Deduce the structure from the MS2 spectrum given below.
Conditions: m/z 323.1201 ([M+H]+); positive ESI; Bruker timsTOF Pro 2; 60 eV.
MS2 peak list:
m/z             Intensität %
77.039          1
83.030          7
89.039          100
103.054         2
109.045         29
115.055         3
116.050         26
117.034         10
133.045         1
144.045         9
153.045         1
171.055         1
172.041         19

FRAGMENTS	172.041 C10H6NO2+, 117.034 C8H5O+, 116.050 C8H6N+, 109.045 C7H6F+, 89.039 C7H5+
DIAGNOSTIC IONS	109.045 = fluorobenzyl
FORMULA	C19H15FN2O2
RDBE	13
GROUPS	amide, benzene ring, aryl fluoride
SMILES	O=C(c1ccc(-c2cnco2)cc1)N1CC(c2ccccc2F)C1
